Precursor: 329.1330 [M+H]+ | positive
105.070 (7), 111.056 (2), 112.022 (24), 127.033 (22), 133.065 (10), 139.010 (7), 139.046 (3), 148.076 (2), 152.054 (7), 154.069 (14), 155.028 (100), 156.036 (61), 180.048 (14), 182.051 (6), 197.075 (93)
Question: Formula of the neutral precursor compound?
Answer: C18H20N2O2S
Question: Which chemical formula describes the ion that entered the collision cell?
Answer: C18H21N2O2S+
Question: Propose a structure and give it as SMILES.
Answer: C1CC(NC(=O)c2sc(CC3CC3)nc2C)c2ccccc2O1
Question: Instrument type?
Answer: Bruker timsTOF Pro 2
Question: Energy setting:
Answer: 40 eV
Question: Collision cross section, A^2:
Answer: 185.4
